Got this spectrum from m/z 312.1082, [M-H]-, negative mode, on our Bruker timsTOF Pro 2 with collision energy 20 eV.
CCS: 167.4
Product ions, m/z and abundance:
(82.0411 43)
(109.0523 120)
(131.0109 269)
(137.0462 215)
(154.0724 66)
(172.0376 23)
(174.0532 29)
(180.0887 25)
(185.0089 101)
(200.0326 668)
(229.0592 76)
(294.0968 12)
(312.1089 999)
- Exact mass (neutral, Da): 313.1150
- Best-matching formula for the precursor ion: C13H13F3N5O-
- Deduce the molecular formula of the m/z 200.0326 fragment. C9H5F3NO-
- Provide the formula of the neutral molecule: C13H14F3N5O
- Please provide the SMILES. CC(NC(=O)NCc1ncnn1C)c1cc(F)c(F)c(F)c1
